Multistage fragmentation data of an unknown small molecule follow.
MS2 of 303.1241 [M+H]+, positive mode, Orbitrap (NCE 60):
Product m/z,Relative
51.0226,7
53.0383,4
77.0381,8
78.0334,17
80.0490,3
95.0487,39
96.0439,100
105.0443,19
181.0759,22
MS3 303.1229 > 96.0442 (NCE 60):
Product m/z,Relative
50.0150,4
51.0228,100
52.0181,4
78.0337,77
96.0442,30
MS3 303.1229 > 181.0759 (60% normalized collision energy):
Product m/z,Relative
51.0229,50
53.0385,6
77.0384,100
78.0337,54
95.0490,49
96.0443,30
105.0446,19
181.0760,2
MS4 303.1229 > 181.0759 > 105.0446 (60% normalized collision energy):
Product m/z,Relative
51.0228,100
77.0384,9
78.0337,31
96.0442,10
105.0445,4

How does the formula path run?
C18H15N4O+ -(C6H6N2O)-> C12H9N2+ -(C6H4)-> C6H5N2+
Q: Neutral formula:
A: C18H14N4O
Q: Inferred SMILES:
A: O=C(NN=C(c1ccccc1)c1ccccn1)c1ccccn1
